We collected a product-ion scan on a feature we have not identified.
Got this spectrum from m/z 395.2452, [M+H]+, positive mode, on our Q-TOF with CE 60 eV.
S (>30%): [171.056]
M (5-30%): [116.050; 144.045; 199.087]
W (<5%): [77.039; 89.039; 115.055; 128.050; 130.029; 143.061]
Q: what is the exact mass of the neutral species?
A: 394.2369
Q: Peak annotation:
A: 199.087 C12H11N2O+; 171.056 C10H7N2O+
Q: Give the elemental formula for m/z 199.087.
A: C12H11N2O+
Q: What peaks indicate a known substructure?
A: 77.039 = phenyl
Q: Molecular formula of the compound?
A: C23H30N4O2
Q: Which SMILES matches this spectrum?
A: CCn1ncc(C(=O)N2CCN(C(C)=O)C3(CCCCC3)C2)c1-c1ccccc1
